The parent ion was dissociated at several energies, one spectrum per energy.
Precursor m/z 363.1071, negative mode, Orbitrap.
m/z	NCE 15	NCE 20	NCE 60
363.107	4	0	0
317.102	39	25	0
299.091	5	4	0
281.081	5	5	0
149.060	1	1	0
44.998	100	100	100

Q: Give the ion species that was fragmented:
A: [M+HCOO]-
Q: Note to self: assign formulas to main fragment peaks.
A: 317.102 C17H17O6-
Q: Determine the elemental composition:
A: C17H18O6
Q: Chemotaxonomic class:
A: Pyranones and derivatives
Q: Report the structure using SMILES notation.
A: O=c1cc(CCc2ccccc2)oc2c1C(O)C(O)C(O)C2O
Q: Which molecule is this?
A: Agarotetrol
